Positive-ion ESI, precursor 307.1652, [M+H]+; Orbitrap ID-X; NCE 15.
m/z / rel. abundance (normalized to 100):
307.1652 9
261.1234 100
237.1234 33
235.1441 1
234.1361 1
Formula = C16H22N2O4
Smiles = O=C(Nc1ccc2c(c1)N(CC)C(=O)C(C)(C)CO2)OCC
